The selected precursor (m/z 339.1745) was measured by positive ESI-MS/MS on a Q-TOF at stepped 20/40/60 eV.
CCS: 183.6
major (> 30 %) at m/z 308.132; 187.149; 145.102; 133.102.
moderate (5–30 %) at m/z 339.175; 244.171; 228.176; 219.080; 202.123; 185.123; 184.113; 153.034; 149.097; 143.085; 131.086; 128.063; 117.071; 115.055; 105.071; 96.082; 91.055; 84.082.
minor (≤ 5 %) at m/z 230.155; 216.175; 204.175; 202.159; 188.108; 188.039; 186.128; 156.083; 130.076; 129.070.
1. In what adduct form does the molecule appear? [M+H]+
2. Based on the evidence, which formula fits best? C17H26N2O3S
3. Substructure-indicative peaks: 91.055 = benzyl/tropylium, 84.082 = tetrahydropyridinium (piperidine type)
4. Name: N-methyl-2-oxo-2-{2-[4-(propan-2-yl)phenyl]piperidin-1-yl}ethane-1-sulfonamide
5. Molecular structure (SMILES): c1cc(C(C)C)ccc1C1CCCCN1C(=O)CS(=O)(=O)NC
